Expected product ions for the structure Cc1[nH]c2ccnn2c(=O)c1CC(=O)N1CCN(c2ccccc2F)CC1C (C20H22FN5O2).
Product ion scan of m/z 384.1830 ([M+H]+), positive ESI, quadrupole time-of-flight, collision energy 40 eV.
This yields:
strong (>30%): 162.0668 [C8H8N3O+]
medium (5-30%): 152.0877 [C9H11FN+] 195.1300 [C11H16FN2+]
weak (<5%): 134.0605 138.0719 [C8H9FN+] 190.0619 [C9H8N3O2+]
Ion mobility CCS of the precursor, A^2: 183.7
